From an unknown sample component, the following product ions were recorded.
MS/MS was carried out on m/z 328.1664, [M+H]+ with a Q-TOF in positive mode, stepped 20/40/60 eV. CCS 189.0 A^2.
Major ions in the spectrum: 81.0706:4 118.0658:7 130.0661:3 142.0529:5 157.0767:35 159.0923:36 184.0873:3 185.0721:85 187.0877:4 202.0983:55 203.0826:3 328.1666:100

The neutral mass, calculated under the [M+H]+ assumption, is 328.1664 - 1.0073 = 327.1591 Da.
Even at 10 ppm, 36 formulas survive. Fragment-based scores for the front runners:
C9H23FN7O3P +2.2 ppm, 95%
C18H21N3O3 +2.5 ppm, 100%
C10H25N5O5S +4.5 ppm, 66%
C9H26N7O2PS -4.6 ppm, 96%
The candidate C18H21N3O3 wins on explained fragment intensity; error +2.5 ppm, RDBE 10.
Can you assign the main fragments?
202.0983 C11H12N3O+, loss of C7H10O2
185.0721 C11H9N2O+, loss of C7H13NO2
159.0923 C10H11N2+, loss of C8H11NO3
157.0767 C10H9N2+, loss of C8H13NO3
142.0529 C9H6N2+, loss of C9H16NO3
Matched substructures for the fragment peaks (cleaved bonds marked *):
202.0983 *NC(=O)c1ccc2nc(C)c(C)nc2c1
185.0721 *C(=O)c1ccc2nc(C)c(C)nc2c1
159.0923 *c1ccc2nc(C)c(C)nc2c1
157.0767 *c1ccc2nc(C)c(C)nc2c1
Which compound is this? 4-(2,3-dimethylquinoxaline-6-amido)cyclohexane-1-carboxylic acid, C18H21N3O3, SMILES Cc1nc2ccc(C(=O)NC3CCC(C(=O)O)CC3)cc2nc1C.
